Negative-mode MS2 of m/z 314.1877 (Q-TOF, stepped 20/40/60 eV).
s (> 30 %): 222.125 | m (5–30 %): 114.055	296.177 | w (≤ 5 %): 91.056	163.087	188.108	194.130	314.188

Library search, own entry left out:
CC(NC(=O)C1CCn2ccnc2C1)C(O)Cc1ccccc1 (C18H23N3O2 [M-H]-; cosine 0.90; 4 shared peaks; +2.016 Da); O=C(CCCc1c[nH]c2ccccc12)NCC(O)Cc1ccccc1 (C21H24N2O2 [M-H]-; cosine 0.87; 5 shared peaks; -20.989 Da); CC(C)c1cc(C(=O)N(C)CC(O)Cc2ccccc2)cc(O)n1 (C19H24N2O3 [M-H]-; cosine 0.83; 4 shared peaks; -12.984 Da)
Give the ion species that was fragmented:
[M-H]-
Enter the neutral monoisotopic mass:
315.1947
Molecular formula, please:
C18H25N3O2
Q: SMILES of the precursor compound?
Cc1n[nH]c(C)c1CC(C)C(=O)NCC(O)Cc1ccccc1
